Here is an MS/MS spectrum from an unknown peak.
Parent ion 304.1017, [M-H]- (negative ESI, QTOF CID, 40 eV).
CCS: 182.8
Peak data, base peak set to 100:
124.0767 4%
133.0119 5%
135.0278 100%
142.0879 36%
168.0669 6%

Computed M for [M-H]-: 304.1017 + 1.0073 = 305.1090
formula_candidates=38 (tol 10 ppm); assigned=C16H19NO3S; error=+1.4 ppm; rdbe=8
Fragments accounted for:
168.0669 C8H10NO3-, loss of C8H8S
142.0879 C7H12NO2-, loss of C9H6OS
135.0278 C8H7S-, loss of C8H11NO3
133.0119 C8H5S-, loss of C8H13NO3
124.0767 C7H10NO-, loss of C9H8O2S
Fragment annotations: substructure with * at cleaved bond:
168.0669 *C(=O)NC1CCC(C(=O)O)CC1
142.0879 *NC1CCC(C(=O)O)CC1
135.0278 *C1CSc2ccccc21
133.0119 *C1CSc2ccccc21
So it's C1CC(NC(=O)C2CSc3ccccc32)CCC1C(=O)O, which fits C16H19NO3S.
